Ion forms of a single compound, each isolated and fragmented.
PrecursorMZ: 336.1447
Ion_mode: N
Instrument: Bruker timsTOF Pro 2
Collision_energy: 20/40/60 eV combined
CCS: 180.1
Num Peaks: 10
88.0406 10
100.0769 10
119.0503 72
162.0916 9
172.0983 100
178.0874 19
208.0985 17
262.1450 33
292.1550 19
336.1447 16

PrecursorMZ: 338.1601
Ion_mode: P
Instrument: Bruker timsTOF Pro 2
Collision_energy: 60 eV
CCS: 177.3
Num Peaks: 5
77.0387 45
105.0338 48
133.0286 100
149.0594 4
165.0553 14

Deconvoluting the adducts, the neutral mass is 337.1520 from 336.1447 as [M-H]-, 337.1528 from 338.1601 as [M+H]+.
{"formula": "C17H23NO6", "fragments": "from the [M-H]- precursor, 292.1550 C16H22NO4-; 262.1450 C15H20NO3-; 178.0874 C10H12NO2-; 172.0983 C8H14NO3-; 119.0503 C8H7O-", "smiles": "COc1ccc(CNC(=O)C(C)OCC2CCCO2)cc1C(=O)O"}
